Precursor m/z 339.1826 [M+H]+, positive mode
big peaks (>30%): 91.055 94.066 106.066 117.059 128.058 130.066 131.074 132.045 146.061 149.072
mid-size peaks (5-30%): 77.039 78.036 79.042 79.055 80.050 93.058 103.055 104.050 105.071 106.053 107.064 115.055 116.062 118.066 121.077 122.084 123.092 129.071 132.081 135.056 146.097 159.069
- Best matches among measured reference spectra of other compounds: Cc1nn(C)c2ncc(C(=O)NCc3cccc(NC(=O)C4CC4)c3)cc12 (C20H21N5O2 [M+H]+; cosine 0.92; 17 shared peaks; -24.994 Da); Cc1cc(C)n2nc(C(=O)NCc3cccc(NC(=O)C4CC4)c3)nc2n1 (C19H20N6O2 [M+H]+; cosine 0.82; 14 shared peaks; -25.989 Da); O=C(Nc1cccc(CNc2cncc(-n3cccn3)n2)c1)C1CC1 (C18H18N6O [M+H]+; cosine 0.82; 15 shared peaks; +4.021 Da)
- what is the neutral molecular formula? C19H22N4O2
- Annotated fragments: 149.072 C8H9N2O+; 146.061 C9H8NO+; 132.045 C8H6NO+; 131.074 C9H9N+; 130.066 C9H8N+; 106.066 C7H8N+; 94.066 C6H8N+; 91.055 C7H7+
- Informative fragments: 91.055 = benzyl/tropylium, 77.039 = phenyl
- Notes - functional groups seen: amide, benzene ring, pyridine
- Please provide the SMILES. CN(C)c1ccc(C(=O)NCc2cccc(NC(=O)C3CC3)c2)cn1
- Common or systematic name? N-[(3-cyclopropaneamidophenyl)methyl]-6-(dimethylamino)pyridine-3-carboxamide
- MS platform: Bruker timsTOF Pro 2
- Collision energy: 60 eV
